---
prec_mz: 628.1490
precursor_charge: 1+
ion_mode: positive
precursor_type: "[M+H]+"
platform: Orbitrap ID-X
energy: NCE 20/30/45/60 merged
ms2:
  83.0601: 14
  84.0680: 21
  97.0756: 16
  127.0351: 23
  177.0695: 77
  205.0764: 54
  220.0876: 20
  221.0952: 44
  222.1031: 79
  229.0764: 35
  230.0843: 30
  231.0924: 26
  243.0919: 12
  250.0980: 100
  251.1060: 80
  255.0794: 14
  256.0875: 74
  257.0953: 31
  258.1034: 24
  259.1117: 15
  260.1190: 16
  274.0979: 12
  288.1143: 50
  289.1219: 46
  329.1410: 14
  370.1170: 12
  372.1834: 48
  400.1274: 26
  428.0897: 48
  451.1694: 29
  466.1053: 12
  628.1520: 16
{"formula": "C29H27F2N5O5S2", "precursor_ion": "C29H28F2N5O5S2+", "groups": "methoxy; tertiary amine; sulfonamide; benzene ring; pyridine; piperazine; aryl fluoride", "smiles": "O=S(C)(=O)N1CCN(CC#Cc2ccnc3ccc(-c4cnc(OC)c(NS(=O)(=O)c5ccc(F)cc5F)c4)cc23)CC1"}
